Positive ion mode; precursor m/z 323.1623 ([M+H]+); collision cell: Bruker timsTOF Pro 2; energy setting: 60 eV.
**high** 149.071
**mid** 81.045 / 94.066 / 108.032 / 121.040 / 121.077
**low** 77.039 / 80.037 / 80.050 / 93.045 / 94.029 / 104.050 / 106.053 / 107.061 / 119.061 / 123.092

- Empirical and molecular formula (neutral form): C17H18N6O
- Structural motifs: amide, benzene ring, pyrazole
- Predicted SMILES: Cn1cnc(-c2cccc(NC(=O)c3cnn4c3CCCC4)c2)n1
